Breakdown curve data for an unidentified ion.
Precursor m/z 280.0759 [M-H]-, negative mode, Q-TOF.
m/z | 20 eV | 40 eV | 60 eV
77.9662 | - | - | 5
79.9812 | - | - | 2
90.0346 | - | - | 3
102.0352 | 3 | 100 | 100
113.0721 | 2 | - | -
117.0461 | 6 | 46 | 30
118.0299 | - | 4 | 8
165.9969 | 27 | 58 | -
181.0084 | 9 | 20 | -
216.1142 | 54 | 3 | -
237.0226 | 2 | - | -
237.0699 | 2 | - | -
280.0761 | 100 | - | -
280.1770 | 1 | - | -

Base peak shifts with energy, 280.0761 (C12H14N3O3S-) first, then 102.0352 (C7H4N-) at the top of the ramp.
- Assign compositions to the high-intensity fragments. 181.0084 C7H5N2O2S-, 165.9969 C7H4NO2S-, 102.0352 C7H4N-
- Neutral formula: C12H15N3O3S
- Which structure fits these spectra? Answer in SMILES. CC(C)C(NS(=O)(=O)c1cccc(C#N)c1)C(N)=O
- Common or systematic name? 2-(3-cyanobenzenesulfonamido)-3-methylbutanamide
